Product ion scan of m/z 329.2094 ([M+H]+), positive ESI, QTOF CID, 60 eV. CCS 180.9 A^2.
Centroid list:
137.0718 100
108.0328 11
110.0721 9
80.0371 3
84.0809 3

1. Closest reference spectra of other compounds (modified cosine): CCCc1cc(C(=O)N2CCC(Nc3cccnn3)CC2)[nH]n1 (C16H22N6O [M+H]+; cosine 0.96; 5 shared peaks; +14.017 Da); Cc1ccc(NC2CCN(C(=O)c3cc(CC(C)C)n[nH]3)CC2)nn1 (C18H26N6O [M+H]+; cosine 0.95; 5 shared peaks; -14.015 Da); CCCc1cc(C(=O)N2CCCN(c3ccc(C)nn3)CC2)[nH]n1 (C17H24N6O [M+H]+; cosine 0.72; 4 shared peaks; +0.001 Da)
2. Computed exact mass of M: 328.2012
3. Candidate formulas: C17H24N6O (+2.9 ppm), C11H26F2N6O3 (-4.0 ppm), C12H30FN4O3P (-5.6 ppm), C12H24F4N6 (+6.9 ppm); 24 CHNOPSFCl formulas within 10 ppm
4. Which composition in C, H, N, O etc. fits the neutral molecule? C17H24N6O
5. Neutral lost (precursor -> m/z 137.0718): C10H16N4
6. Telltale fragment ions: 84.0809 = tetrahydropyridinium (piperidine type)
7. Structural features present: amide, piperidine, pyrazole
8. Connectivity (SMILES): CCCc1cc(C(=O)N2CCC(Nc3ccc(C)nn3)CC2)[nH]n1
